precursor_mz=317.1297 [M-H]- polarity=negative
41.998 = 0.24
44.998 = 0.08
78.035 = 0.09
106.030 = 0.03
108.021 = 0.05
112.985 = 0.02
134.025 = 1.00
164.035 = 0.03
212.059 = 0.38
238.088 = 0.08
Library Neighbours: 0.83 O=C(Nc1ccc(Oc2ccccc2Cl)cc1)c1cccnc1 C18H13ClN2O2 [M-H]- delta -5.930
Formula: C20H18N2O2
Groups: amide, benzene ring, pyridine
Smiles: Cc1ccc(Oc2ccc(NC(=O)c3ccncc3)cc2)cc1C
Name: N-[4-(3,4-dimethylphenoxy)phenyl]isonicotinamide
Instrument: Orbitrap ID-X
Collision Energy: 60% (normalized)
